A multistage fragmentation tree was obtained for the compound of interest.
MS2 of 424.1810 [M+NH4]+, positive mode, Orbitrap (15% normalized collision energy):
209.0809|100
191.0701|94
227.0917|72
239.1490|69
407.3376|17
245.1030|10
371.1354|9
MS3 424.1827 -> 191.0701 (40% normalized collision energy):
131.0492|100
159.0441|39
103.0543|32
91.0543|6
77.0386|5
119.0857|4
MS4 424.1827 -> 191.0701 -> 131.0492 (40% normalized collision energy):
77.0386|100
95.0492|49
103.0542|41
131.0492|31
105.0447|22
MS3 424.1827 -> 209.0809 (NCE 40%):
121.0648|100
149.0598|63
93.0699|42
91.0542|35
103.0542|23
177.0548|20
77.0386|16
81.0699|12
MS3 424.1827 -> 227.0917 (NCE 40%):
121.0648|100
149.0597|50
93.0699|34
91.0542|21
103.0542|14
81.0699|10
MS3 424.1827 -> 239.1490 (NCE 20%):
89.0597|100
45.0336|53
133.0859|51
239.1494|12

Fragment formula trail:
C17H30NO11+ -(C6H19NO8)-> C11H11O3+ -(C2H4O2)-> C9H7O+
C17H30NO11+ -(C6H17NO7)-> C11H13O4+
C17H30NO11+ -(C6H15NO6)-> C11H15O5+
1. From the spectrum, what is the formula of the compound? C17H26O11
2. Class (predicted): Terpene glycosides
3. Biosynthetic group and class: Terpenoids > Monoterpenoids > Iridoids monoterpenoids
4. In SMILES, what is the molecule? COC(=O)C1=COC(OC2OC(CO)C(O)C(O)C2O)C2C1C(O)CC2(C)O
5. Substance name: Shanzhiside methyl ester
